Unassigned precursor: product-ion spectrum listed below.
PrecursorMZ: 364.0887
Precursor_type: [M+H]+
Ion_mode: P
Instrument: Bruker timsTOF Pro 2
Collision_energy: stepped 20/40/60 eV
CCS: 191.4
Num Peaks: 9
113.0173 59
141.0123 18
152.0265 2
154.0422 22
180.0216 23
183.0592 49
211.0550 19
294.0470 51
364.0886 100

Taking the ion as [M+H]+, the neutral mass is 364.0887 - 1.0073 = 363.0814 Da.
Within 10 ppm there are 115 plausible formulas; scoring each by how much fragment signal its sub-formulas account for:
C14H13N5O7 -0.2 ppm, 100%
C10H9F4N9O2 -0.3 ppm, 100%
C20H11F2N3O2 -1.4 ppm, 100%
C17H18ClN3O2S +1.6 ppm, 100%
C15H17N5O2S2 -2.6 ppm, 100%
The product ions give C17H18ClN3O2S and C14H13N5O7 the same support; formula: C17H18ClN3O2S (+1.6 ppm, RDBE 10).
Going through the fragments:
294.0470 C13H13ClN3OS+, loss of C4H6O
183.0592 C8H11N2OS+, loss of C9H8ClNO
180.0216 C9H7ClNO+, loss of C8H12N2OS
154.0422 C8H9ClN+, loss of C9H10N2O2S
141.0123 C5H5N2OS+, loss of C12H14ClNO
113.0173 C4H5N2S+, loss of C13H14ClNO2
In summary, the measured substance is CC(C)C(=O)Nc1nc(CC(=O)N2CCc3c(Cl)cccc32)cs1, of composition C17H18ClN3O2S.
